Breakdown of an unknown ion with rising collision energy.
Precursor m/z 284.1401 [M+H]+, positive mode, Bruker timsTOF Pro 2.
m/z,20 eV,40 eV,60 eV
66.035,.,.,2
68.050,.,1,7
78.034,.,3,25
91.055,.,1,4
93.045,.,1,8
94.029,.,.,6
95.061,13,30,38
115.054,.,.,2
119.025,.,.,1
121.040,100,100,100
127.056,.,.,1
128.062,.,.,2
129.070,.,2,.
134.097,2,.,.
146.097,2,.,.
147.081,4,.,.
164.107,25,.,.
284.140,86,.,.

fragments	164.107 C10H14NO+; 121.040 C6H5N2O+; 95.061 C5H7N2+; 78.034 C5H4N+
formula	C16H17N3O2
smiles	O=C(Nc1cccnc1)NC1CCOC1c1ccccc1
name	3-(2-phenyloxolan-3-yl)-1-(pyridin-3-yl)urea
